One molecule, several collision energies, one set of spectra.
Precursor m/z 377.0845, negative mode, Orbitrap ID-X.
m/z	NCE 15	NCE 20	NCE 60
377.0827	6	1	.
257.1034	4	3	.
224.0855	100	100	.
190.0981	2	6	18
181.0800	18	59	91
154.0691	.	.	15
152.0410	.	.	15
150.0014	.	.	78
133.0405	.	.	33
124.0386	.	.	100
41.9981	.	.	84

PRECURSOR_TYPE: [M-H]-. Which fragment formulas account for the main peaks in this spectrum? 224.0855 C10H14N3OS-, 181.0800 C9H13N2S-, 152.0410 C7H8N2S-, 150.0014 C7H4NOS-, 133.0405 C7H5N2O-, 41.9981 CNO-. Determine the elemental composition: C17H19ClN4O2S. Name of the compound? PROTO-1. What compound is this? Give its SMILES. CCN1CCc2c(sc(NC(=O)Nc3ccc(Cl)cc3)c2C(N)=O)C1.
